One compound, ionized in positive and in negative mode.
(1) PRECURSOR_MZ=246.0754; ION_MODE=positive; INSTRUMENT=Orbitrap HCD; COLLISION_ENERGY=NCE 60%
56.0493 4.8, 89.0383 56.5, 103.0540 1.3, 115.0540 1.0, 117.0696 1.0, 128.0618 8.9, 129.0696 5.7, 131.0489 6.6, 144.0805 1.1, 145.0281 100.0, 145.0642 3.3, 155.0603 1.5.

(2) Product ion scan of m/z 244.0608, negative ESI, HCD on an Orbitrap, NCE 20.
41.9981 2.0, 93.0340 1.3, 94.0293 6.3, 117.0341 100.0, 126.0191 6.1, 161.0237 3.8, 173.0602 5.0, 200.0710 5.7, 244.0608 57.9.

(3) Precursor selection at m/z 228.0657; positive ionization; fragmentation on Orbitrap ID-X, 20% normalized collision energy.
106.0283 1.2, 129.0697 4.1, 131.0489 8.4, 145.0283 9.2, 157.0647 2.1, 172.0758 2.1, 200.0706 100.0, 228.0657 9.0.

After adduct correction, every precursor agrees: 245.0681 from 246.0754 as [M+H]+, 245.0681 from 244.0608 as [M-H]-, 245.0690 from 228.0657 as [M+H-H2O]+.
Q: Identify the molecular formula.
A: C13H11NO4
Q: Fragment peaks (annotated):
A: from the [M-H]- precursor, 200.0710 C12H10NO2-; 126.0191 C5H4NO3-; 117.0341 C8H5O-; 94.0293 C5H4NO-
Q: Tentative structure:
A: O=C(NC1(C(=O)O)CC1)c1cc2ccccc2o1
